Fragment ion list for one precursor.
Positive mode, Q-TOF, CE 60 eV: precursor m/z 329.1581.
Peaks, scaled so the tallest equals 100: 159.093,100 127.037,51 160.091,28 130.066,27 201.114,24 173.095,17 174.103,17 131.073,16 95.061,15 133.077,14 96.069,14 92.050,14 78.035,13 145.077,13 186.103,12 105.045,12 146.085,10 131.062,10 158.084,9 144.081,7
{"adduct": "[M+H]+", "formula": "C18H18F2N4", "name": "[(2,5-difluorophenyl)methyl]({[6-(3,5-dimethyl-1H-pyrazol-1-yl)pyridin-3-yl]methyl})amine", "smiles": "c1c(C)nn(-c2ccc(CNCc3cc(F)ccc3F)cn2)c1C"}
